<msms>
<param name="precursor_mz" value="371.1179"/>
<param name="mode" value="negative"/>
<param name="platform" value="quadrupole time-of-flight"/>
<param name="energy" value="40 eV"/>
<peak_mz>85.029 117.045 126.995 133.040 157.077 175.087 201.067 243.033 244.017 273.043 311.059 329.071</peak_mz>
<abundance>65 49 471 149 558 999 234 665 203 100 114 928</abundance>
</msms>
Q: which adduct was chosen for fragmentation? [M-H]-
Neutral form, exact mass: 372.1241
Determine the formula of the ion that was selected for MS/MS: C20H20ClN2O3-
Exercise: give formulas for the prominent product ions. 329.071 C17H14ClN2O3-; 243.033 C13H8ClN2O-; 175.087 C10H11N2O-; 157.077 C10H9N2-; 126.995 C6H4ClO-
Neutral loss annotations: C3H6 (propene) to 329.071
State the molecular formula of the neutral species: C20H21ClN2O3
How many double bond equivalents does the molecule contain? 11
Deduced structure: CC(C)Oc1ccc(Cl)cc1C(=O)N1CC(C)C(=O)Nc2ccccc21
